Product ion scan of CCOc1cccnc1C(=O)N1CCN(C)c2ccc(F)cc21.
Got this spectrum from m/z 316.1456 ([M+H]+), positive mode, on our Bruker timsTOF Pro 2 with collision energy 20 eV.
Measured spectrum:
150.0557 = 100; 316.1458 = 24; 122.0610 = 22; 168.0663 = 5; 165.0833 = 2
